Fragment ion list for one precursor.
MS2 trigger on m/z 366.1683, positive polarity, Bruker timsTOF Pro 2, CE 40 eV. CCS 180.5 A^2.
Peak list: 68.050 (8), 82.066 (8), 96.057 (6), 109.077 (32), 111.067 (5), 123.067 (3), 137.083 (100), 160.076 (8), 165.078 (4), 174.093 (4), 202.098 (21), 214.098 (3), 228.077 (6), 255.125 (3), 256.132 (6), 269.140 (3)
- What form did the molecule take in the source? [M+H]+
- Formula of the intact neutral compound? C18H19N7O2
- SMILES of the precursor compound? CN1Cc2nncn2CC1c1nc(-c2cccc(N3CCCC3=O)c2)no1
- Give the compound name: 1-[3-(5-{7-methyl-5H,6H,7H,8H-[1,2,4]triazolo[4,3-a]pyrazin-6-yl}-1,2,4-oxadiazol-3-yl)phenyl]pyrrolidin-2-one
